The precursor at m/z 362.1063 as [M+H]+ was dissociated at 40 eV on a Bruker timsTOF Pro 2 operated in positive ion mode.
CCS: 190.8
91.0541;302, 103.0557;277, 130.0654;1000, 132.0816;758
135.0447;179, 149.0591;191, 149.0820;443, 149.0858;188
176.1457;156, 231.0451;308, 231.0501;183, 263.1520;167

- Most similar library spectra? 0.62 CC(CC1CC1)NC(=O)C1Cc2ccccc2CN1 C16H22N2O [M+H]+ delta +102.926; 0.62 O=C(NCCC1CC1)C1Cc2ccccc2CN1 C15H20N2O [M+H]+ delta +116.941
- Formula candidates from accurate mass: C10H21ClFN5O4S (+0.9 ppm), C18H19NO5S (+1.7 ppm), C16H18F3NO3S (+8.5 ppm), C14H15N7O3S (+9.2 ppm); 97 CHNOPSFCl formulas within 10 ppm
- Formula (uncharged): C18H19NO5S
- Functional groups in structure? carboxylic acid; alcohol; aniline nitrogen; sulfonamide; benzene ring
- What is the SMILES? C(=O)(O)c1cc(S(=O)(=O)N2CC(O)Cc3ccccc32)cc(C)c1C
